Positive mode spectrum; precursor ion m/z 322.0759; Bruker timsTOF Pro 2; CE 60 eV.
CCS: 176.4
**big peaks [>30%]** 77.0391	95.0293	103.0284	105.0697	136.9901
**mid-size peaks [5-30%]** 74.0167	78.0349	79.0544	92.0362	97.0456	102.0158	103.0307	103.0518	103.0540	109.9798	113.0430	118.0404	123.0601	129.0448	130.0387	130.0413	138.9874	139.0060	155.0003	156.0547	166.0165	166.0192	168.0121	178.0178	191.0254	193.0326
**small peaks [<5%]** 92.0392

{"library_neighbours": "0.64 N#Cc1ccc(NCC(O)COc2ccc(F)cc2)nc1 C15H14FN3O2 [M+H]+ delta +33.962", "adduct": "[M+H]+", "formula": "C15H13ClFN3O2", "diagnostic_ions": "77.0391 = phenyl", "smiles": "N#Cc1cnc(NCC(O)COc2ccc(F)cc2)c(Cl)c1"}
